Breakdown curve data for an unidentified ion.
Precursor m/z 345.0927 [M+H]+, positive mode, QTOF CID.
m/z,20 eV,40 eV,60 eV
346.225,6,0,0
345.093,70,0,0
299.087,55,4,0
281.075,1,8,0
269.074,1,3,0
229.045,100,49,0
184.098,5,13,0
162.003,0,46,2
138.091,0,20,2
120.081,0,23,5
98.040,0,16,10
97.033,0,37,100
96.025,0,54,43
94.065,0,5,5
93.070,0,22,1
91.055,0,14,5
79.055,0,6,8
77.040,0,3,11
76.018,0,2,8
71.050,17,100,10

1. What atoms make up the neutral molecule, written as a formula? C14H17FN2O5S
2. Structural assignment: O=C(O)C1C(C2CCCO2)CCN1S(=O)(=O)c1cncc(F)c1
3. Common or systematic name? 1-[(5-fluoropyridin-3-yl)sulfonyl]-3-(oxolan-2-yl)pyrrolidine-2-carboxylic acid
